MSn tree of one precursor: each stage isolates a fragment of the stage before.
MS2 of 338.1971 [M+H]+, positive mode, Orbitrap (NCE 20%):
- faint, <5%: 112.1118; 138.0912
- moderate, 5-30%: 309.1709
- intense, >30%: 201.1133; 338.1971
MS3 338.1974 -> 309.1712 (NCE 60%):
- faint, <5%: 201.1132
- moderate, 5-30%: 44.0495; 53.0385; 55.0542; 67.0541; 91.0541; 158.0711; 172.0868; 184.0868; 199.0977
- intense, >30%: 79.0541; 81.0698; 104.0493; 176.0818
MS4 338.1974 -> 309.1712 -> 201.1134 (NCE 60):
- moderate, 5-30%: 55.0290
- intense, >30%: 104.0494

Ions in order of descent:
C19H24N5O+ -(CH3N)-> C18H21N4O+ -(C7H8O)-> C11H13N4+
What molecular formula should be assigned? C19H23N5O
Translate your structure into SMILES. O=C(C1CC12CCNCC2)N1CCn2c(nnc2-c2ccccc2)C1
